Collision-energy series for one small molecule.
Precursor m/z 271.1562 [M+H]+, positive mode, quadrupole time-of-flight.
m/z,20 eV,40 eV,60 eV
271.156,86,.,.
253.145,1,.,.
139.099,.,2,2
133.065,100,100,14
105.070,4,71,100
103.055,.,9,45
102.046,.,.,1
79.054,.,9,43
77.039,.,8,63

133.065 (C9H9O+) rules the low-energy spectrum, and 105.070 (C8H9+) rules the high-energy one.
Major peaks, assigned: 133.065 C9H9O+, 105.070 C8H9+, 103.055 C8H7+, 77.039 C6H5+. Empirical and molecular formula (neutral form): C15H18N4O. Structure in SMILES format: Cc1ccc(C(=O)Nc2nnc3n2CCCC3)c(C)c1.
